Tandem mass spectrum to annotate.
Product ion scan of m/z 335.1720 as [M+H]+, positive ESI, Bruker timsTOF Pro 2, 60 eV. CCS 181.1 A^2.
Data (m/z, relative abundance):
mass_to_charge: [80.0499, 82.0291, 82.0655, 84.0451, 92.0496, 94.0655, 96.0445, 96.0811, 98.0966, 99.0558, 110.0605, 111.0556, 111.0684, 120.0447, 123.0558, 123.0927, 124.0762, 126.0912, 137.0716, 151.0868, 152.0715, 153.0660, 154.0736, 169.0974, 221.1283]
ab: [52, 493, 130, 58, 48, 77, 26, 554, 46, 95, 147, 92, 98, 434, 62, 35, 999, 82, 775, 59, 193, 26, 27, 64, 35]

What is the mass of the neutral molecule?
334.1641
Which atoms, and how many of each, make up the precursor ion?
C16H23N4O4+
Major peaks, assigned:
137.0716 C7H9N2O+; 124.0762 C7H10NO+; 120.0447 C7H6NO+; 96.0811 C6H10N+; 82.0291 C4H4NO+
Chemical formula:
C16H22N4O4
Propose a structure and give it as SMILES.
Cc1nc(C(C)C)oc1C(=O)NC1COCC1Oc1cnn(C)c1
